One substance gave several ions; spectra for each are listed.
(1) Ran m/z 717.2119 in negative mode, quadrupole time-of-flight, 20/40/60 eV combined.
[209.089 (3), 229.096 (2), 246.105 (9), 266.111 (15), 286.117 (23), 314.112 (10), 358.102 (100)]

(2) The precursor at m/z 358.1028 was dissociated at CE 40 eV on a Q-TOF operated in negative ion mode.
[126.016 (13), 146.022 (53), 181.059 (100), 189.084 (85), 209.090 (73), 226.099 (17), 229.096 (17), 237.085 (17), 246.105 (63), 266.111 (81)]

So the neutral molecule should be 359.1096 from 717.2119 as [2M-H]-; 359.1101 from 358.1028 as [M-H]-.
Formula: C15H16F3N3O4
Fragments: from the [2M-H]- precursor, 358.102 C15H15F3N3O4-; 314.112 C14H15F3N3O2-; 286.117 C13H15F3N3O-; 266.111 C13H14F2N3O-
Smiles: CNC(=O)C1CCC(C(=O)O)N(C(=O)c2ccc(C(F)(F)F)cn2)C1
